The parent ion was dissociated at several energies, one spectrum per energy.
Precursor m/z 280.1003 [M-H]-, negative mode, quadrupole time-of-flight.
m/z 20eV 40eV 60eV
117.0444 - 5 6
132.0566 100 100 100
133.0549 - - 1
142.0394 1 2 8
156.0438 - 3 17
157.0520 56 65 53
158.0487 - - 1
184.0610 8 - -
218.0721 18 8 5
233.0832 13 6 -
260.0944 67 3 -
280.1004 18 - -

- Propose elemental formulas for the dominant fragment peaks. 260.0944 C15H10N5-; 218.0721 C14H8N3-; 157.0520 C8H5N4-; 156.0438 C8H4N4-
- Neutral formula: C15H12FN5
- Suggested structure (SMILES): NC1=Nc2nc3ccccc3n2C(c2ccccc2F)N1
